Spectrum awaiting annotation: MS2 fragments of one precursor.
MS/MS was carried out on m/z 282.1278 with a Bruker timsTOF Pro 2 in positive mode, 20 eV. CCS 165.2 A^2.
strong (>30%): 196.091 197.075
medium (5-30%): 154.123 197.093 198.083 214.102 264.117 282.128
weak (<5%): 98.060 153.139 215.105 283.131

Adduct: [M+H]+
Precursor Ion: C13H20N3O2S+
Fragments: 264.117 C13H18N3OS+; 214.102 C9H16N3OS+; 198.083 C9H14N2OS+; 197.075 C9H13N2OS+; 196.091 C9H14N3S+; 154.123 C9H16NO+; 98.060 C5H8NO+
Neutral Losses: H2O (water) to 264.117
Formula: C13H19N3O2S
Smiles: CC(C)C(CNC(=O)C1CC1)NC(=O)c1cscn1
